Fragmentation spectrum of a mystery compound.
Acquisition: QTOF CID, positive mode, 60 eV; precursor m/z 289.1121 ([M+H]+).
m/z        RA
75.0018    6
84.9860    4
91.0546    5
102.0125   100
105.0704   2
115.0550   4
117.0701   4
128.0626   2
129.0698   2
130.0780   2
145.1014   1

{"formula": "C14H16N4OS", "groups": "urea, benzene ring", "smiles": "C1CCC(CNC(=O)Nc2nncs2)c2ccccc21"}
